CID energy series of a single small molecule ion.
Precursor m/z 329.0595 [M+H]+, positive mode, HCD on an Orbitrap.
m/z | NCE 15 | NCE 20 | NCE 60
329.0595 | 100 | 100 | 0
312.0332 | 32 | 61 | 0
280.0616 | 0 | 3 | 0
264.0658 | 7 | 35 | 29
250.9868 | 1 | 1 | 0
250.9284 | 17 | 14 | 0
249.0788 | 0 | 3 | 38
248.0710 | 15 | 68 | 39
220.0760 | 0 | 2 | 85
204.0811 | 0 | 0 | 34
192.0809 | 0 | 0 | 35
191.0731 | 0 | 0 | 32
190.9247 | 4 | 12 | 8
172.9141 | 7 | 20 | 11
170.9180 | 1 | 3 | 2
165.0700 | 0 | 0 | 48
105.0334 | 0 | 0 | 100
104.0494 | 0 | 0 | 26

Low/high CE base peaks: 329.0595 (C16H13N2O4S+) / 105.0334 (C7H5O+).
Major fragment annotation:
312.0332 C16H10NO4S+; 249.0788 C16H11NO2+; 248.0710 C16H10NO2+; 220.0760 C15H10NO+; 204.0811 C15H10N+; 192.0809 C14H10N+; 191.0731 C14H9N+; 105.0334 C7H5O+
Proposed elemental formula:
C16H12N2O4S
Based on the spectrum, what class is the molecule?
Naphthoquinones
What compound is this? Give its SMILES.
NS(=O)(=O)c1ccc(NC2=CC(=O)c3ccccc3C2=O)cc1
